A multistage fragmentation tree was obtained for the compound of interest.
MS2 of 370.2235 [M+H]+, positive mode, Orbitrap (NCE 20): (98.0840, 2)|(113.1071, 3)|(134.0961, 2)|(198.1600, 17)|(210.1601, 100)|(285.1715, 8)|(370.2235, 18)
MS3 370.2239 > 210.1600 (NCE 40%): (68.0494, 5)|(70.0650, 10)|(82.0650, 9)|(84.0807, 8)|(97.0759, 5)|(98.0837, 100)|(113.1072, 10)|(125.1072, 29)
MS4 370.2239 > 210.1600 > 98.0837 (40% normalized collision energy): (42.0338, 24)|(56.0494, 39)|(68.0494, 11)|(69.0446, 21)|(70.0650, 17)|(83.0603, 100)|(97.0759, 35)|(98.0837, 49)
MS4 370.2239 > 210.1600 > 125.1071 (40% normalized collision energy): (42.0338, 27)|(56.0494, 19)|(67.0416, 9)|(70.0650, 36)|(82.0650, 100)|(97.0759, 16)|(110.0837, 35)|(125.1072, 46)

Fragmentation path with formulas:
C20H28N5O2+ -(C9H8N2O)-> C11H20N3O+ -(C6H10NO)-> C5H10N2+
C20H28N5O2+ -(C9H8N2O)-> C11H20N3O+ -(C4H7NO)-> C7H13N2+
- Which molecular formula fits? C20H27N5O2
- Molecular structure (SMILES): CC(C(=O)NC1CC1)N1CCN(CCc2nc(-c3ccccc3)no2)CC1
- Give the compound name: N-cyclopropyl-2-{4-[2-(3-phenyl-1,2,4-oxadiazol-5-yl)ethyl]piperazin-1-yl}propanamide
